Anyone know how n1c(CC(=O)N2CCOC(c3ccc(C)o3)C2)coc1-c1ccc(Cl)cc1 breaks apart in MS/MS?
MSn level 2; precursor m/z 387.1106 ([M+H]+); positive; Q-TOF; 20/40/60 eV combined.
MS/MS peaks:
{(369.1009, 100) "C20H18ClN2O3+", (263.0589, 99) "C13H12ClN2O2+", (137.0156, 92), (387.1115, 40) "C20H20ClN2O4+", (168.1023, 39) "C9H14NO2+", (138.9959, 38), (150.0918, 26) "C9H12NO+", (164.0266, 24) "C9H7ClN+"}
